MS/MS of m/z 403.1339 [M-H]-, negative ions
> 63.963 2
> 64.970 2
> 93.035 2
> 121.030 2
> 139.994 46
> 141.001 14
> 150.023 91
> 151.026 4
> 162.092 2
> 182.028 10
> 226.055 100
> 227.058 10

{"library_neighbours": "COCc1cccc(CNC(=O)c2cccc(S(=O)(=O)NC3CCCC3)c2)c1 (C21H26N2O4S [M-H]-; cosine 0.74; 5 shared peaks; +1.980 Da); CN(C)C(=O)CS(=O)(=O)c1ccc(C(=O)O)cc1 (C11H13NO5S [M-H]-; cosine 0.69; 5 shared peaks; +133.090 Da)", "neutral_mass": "404.1406", "formula": "C20H24N2O5S", "precursor_ion": "C20H23N2O5S-", "smiles": "COc1ccc(S(=O)(=O)N2CCOCC2)cc1C(=O)Nc1cc(C)cc(C)c1", "name": "N-(3,5-dimethylphenyl)-2-methoxy-5-(morpholine-4-sulfonyl)benzamide", "instrument": "Bruker timsTOF Pro 2", "collision_energy": "40 eV", "ccs": "203.5"}
